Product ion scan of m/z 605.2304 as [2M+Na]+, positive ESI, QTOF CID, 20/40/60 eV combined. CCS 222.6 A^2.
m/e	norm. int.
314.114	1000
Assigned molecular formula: C14H17N3O4.
